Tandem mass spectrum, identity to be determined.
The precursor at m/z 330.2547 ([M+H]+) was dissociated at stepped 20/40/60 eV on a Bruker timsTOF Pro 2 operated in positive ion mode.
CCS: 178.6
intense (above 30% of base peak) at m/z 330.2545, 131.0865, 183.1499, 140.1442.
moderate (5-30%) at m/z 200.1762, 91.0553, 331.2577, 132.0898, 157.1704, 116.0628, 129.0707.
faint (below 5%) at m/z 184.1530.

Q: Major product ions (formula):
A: 183.1499 C10H19N2O+, 140.1442 C9H18N+, 131.0865 C10H11+
Q: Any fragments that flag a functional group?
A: 91.0553 = benzyl/tropylium
Q: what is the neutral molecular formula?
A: C20H31N3O
Q: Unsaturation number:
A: 7
Q: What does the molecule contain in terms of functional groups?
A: tertiary amine, urea, benzene ring, piperidine
Q: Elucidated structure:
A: C(=O)(NCCC1CCN(CC)CC1)NC1CCCc2ccccc21
